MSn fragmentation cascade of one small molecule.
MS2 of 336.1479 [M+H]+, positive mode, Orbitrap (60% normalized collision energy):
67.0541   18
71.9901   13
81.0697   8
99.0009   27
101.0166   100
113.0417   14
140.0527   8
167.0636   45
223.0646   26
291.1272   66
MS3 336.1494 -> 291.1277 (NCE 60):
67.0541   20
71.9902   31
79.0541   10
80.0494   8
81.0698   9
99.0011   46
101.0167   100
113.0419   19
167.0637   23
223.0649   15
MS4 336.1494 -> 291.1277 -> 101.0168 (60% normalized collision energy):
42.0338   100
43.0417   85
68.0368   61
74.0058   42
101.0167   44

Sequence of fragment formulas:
C15H22N5O2S+ -(CH3NO)-> C14H19N4OS+
Which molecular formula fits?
C15H21N5O2S
Elucidated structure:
NC(=O)C1(O)CCN(c2nn3cc(C4CCCC4)nc3s2)CC1
